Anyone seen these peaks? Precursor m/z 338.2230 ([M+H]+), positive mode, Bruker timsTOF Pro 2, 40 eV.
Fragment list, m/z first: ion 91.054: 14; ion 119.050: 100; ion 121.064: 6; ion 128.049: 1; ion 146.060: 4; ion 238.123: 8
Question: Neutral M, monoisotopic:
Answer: 337.2154
Question: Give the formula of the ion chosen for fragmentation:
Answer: C21H28N3O+
Question: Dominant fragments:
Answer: 238.123 C16H16NO+, 119.050 C8H7O+, 91.054 C7H7+
Question: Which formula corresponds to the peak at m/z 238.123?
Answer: C16H16NO+
Question: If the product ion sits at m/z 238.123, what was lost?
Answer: C5H12N2
Question: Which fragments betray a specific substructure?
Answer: 91.054 = benzyl/tropylium
Question: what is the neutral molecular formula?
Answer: C21H27N3O
Question: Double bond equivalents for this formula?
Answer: 10
Question: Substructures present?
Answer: amide; tertiary amine; benzene ring; piperazine
Question: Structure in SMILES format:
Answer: Cc1cccc(C(=O)Nc2ccc(CCN3CCN(C)CC3)cc2)c1
